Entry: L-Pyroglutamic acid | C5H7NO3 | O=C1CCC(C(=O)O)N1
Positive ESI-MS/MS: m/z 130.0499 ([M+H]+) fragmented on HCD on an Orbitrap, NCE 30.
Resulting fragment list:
41.038 = 4% "C3H5+" / 42.034 = 2% "C2H4N+" / 56.049 = 9% "C3H6N+" / 84.044 = 100% "C4H6NO+" / 130.049 = 2% "C5H8NO3+"
